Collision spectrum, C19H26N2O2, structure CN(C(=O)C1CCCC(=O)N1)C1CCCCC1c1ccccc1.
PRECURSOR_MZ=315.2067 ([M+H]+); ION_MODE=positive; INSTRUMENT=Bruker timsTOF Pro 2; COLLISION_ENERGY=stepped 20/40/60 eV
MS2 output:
M/Z, Rel. Int. %, assignment
91.055, 100, C7H7+
157.098, 46, C7H13N2O2+
98.060, 38, C5H8NO+
315.207, 32, C19H27N2O2+
190.159, 23, C13H20N+
159.117, 18, C12H15+
81.070, 10, C6H9+
